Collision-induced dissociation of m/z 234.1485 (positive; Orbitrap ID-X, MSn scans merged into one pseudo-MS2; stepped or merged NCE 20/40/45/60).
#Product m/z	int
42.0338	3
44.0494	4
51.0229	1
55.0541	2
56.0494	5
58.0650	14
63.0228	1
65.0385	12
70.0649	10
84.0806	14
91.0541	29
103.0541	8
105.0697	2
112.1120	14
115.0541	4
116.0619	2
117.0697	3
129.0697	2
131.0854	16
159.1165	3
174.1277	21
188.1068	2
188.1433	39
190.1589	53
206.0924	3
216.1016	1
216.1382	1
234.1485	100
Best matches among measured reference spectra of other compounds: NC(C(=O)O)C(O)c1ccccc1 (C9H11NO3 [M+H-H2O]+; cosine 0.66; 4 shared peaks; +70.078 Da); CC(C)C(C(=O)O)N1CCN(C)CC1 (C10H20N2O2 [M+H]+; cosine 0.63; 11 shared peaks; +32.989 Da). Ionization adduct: [M+H]+. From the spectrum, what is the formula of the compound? C14H19NO2. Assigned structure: CCN1CCC(C(=O)O)(c2ccccc2)CC1.
